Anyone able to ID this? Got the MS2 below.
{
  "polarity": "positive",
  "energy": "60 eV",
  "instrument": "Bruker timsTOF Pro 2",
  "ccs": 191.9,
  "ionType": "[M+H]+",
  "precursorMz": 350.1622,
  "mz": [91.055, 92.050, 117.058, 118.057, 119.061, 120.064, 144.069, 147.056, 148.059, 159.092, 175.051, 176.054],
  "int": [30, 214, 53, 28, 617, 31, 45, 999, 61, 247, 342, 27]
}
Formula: C19H19N5O2
Name: N-[(1,7-dimethyl-1H-1,3-benzodiazol-2-yl)methyl]-1-methyl-2-oxo-2,3-dihydro-1H-1,3-benzodiazole-5-carboxamide
Smiles: Cc1cccc2nc(CNC(=O)c3ccc4c(c3)[nH]c(=O)n4C)n(C)c12
